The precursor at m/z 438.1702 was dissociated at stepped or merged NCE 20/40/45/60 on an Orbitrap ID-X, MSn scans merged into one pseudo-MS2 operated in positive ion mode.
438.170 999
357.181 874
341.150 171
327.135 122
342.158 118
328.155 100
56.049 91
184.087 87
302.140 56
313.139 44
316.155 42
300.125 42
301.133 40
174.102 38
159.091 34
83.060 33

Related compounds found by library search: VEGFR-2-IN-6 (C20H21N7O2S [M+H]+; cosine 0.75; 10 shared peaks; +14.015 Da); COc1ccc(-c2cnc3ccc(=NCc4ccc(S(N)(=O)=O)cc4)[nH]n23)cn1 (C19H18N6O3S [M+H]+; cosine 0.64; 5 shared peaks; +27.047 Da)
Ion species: [M+H]+
What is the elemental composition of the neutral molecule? C21H23N7O2S
Precursor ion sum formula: C21H24N7O2S+
Assign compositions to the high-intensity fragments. 357.181 C21H21N6+, 342.158 C20H18N6+, 341.150 C20H17N6+
What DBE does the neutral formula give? 14
Identify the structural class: Organonitrogen compounds / Amines
Functional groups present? aniline nitrogen; sulfonamide; benzene ring; pyrazole; pyrimidine
Can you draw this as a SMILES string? Cc1ccc(Nc2nccc(N(C)c3ccc4c(C)n(C)nc4c3)n2)cc1S(N)(=O)=O
What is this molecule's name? Pazopanib
